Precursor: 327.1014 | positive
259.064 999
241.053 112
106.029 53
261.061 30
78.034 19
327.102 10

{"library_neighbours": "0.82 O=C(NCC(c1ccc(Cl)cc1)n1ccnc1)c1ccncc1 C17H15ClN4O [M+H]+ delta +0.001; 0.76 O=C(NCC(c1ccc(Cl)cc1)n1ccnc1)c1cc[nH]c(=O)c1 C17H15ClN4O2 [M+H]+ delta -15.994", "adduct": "[M+H]+", "neutral_mass": "326.0934", "formula": "C17H15ClN4O", "precursor_ion": "C17H16ClN4O+", "fragments": "259.064 C14H12ClN2O+, 241.053 C14H10ClN2+, 106.029 C6H4NO+", "smiles": "O=C(NCC(c1ccc(Cl)cc1)n1ccnc1)c1ccccn1", "instrument": "Bruker timsTOF Pro 2", "collision_energy": "20 eV", "ccs": "179.1"}
